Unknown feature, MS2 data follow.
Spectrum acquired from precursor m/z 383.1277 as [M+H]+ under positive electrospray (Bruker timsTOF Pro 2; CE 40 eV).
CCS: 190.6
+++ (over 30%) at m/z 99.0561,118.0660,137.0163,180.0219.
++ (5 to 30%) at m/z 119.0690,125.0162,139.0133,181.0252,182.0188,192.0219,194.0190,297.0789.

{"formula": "C20H19ClN4O2", "groups": "aniline nitrogen, urea, benzene ring, aryl chloride", "smiles": "O=C1NCCN1Cc1ccccc1NCc1ncc(-c2ccccc2Cl)o1", "name": "1-{[2-({[5-(2-chlorophenyl)-1,3-oxazol-2-yl]methyl}amino)phenyl]methyl}imidazolidin-2-one"}
